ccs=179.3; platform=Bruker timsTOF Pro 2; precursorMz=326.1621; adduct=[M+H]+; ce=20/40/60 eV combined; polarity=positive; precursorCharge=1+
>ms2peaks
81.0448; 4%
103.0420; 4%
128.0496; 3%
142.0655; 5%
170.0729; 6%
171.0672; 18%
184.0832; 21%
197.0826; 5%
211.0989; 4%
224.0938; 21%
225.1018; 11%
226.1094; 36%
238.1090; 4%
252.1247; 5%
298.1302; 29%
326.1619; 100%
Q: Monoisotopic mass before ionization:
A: 325.1539
Q: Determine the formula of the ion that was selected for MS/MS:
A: C17H20N5O2+
Q: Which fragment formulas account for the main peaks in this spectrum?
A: 298.1302 C15H16N5O2+; 252.1247 C14H14N5+; 226.1094 C12H12N5+; 224.0938 C12H10N5+; 197.0826 C11H9N4+
Q: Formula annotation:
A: C17H19N5O2
Q: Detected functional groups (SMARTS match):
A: ester, aniline nitrogen, benzene ring, pyrimidine
Q: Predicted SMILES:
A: CCOC(=O)C(C)N(C)c1cc(-c2ccccc2)nc2ncnn12
Q: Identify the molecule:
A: ethyl 2-[methyl({5-phenyl-[1,2,4]triazolo[1,5-a]pyrimidin-7-yl})amino]propanoate
